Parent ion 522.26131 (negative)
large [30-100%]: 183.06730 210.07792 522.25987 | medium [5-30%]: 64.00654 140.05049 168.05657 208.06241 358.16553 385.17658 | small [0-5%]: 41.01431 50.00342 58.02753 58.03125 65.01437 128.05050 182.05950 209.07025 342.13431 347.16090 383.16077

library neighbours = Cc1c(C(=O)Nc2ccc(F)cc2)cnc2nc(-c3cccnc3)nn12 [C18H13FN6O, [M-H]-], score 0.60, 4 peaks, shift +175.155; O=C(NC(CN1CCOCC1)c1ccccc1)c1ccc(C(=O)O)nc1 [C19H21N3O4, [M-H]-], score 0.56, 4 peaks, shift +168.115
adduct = [M-H]-
candidate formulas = C29H37N3O6 (+0.7 ppm), C30H33N7O2 (-1.9 ppm), C23H43F5NO2PS (+2.6 ppm); 108 CHNOPSFCl formulas within 5 ppm
formula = C30H33N7O2
fragments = 385.17658 C22H21N6O-; 342.13431 C20H16N5O-; 210.07792 C11H8N5-; 209.07025 C11H7N5-; 208.06241 C11H6N5-; 183.06730 C10H7N4-; 182.05950 C10H6N4-; 140.05049 C10H6N-
groups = amide, benzene ring, piperidine, pyrazole, pyrimidine
smiles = C=CC(=O)N1CCCC(n2nc(-c3cccc(C(=O)Nc4ccc(C(C)C)c(C)c4)c3)c3c(N)ncnc32)C1
name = Discontinued See A191400
instrument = Orbitrap ID-X, MSn scans merged into one pseudo-MS2
collision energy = stepped or merged NCE 20/40/60
